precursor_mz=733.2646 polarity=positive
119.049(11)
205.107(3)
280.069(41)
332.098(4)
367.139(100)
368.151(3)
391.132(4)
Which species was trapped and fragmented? [2M+H]+
Provide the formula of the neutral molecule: C17H17F3N4O2
Q: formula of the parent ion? C34H35F6N8O4+
Write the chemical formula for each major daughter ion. 280.069 C13H9F3N3O+, 119.049 C8H7O+
Structure, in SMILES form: C(=O)(c1cccc(CNc2nccc(C(F)(F)F)n2)c1)N1CCOCC1
Instrument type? Bruker timsTOF Pro 2
Which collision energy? 20/40/60 eV combined
CCS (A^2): 240.3
